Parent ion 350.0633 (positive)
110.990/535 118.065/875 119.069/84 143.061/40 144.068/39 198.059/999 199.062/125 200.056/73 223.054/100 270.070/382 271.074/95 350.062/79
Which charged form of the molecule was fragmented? [M+H]+. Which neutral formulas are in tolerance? C14H15Cl2F2N3O (0.0 ppm), C15H15N3O3S2 (+1.5 ppm), C9H18Cl2FN5O2S (+5.1 ppm), C13H14F2NO6P (+9.6 ppm); 106 CHNOPSFCl formulas within 10 ppm. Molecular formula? C15H15N3O3S2. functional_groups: sulfone; aniline nitrogen; benzene ring; thiophene. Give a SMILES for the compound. CS(=O)(=O)Cc1ccccc1NCc1noc(-c2cccs2)n1. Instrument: Bruker timsTOF Pro 2. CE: 20 eV. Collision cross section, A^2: 171.8.
